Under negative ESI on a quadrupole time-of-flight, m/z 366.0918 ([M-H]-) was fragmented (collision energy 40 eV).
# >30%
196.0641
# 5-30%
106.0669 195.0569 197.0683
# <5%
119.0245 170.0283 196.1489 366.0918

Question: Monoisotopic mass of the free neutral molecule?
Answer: 367.0991
Question: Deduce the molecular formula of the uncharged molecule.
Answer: C19H17N3O3S
Question: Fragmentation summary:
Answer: 196.0641 C12H8N2O-; 195.0569 C12H7N2O-; 106.0669 C7H8N-
Question: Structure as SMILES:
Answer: Cc1ccc(NS(=O)(=O)c2cccc(C(=O)Nc3cccnc3)c2)cc1
